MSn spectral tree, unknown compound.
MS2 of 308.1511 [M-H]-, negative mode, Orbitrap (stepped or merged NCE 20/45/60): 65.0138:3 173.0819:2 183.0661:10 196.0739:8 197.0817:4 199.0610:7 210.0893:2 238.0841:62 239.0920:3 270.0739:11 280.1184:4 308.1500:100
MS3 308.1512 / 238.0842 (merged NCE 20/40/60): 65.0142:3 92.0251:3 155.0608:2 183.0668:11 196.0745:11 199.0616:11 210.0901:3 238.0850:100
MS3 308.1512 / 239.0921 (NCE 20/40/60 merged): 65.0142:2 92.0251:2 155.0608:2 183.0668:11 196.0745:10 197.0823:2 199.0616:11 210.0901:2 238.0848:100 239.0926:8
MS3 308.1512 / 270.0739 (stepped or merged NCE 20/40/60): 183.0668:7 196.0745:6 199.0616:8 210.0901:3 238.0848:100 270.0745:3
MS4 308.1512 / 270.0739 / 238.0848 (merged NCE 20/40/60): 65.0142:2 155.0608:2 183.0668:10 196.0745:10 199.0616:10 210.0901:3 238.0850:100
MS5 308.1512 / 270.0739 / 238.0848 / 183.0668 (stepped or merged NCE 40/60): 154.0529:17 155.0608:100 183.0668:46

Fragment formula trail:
C17H18N5O-, minus C4H8N gives C13H10N4O-
C17H18N5O-, minus C4H7N gives C13H11N4O-
1. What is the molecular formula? C17H19N5O
2. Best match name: 2-(3-METHYLPHENYL)-5-[(PYRROLIDIN-1-YL)METHYL]-4H,7H-[1,2,4]TRIAZOLO[1,5-A]PYRIMIDIN-7-ONE
3. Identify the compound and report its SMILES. c1ccc(C)cc1-c1nc2nc(CN3CCCC3)cc(=O)n2[nH]1
